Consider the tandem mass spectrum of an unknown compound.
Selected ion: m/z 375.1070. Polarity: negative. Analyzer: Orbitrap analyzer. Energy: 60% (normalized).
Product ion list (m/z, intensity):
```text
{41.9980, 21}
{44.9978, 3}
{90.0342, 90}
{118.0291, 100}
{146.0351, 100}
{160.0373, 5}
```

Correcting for [M-H]-, the parent compound comes out at 375.1070 + 1.0073 = 376.1143 Da.
Elemental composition C18H15F3N4O2 (-1.2 ppm, RDBE 12), picked from 68 formulas within 5 ppm.
Subformula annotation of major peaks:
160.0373 C7H5F3N-, loss of C11H9N3O2
90.0342 C6H4N-, loss of C12H10F3N3O2
41.9980 CNO-, loss of C17H14F3N3O; cyanate
Give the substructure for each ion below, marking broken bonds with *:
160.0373 *Nc1ccc(C(F)(F)F)cc1
90.0342 *Nc1ccc(*)cc1
These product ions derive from O=C(CCCn1nnc2ccccc2c1=O)Nc1ccc(C(F)(F)F)cc1, molecular formula C18H15F3N4O2.
